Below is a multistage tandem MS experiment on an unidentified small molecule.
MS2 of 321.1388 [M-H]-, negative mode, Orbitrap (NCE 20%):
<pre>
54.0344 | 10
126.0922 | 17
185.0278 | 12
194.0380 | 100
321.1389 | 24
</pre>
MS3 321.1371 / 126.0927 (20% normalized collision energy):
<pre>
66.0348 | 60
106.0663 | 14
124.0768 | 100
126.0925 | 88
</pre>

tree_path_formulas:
C17H22ClN2O2-, minus C10H10ClNO gives C7H12NO-
1. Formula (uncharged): C17H23ClN2O2
2. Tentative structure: CCC(NC(=O)N1C2CCC1C(CO)C2)c1ccc(Cl)cc1
